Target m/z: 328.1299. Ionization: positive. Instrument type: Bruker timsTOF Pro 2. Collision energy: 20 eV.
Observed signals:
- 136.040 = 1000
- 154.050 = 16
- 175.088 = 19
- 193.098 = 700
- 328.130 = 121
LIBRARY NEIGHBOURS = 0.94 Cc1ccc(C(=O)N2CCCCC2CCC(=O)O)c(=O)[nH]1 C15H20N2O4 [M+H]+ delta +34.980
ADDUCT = [M+H]+
FORMULA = C17H17N3O4
SMILES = Cc1cc(=O)c(C(=O)N(Cc2ccc([N+](=O)[O-])cc2)C2CC2)c[nH]1
